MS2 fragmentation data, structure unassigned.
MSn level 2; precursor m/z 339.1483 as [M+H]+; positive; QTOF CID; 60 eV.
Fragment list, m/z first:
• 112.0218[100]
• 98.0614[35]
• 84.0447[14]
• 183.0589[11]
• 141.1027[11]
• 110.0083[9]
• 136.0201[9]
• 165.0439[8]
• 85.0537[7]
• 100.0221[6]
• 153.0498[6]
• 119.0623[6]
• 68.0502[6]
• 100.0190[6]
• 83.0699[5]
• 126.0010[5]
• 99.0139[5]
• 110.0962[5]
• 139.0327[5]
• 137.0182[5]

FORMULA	C15H22N4O3S
SMILES	NC(=O)C1CCCN(C(=O)CN2CCOC(c3nccs3)C2)C1
NAME	1-{2-[2-(1,3-thiazol-2-yl)morpholin-4-yl]acetyl}piperidine-3-carboxamide
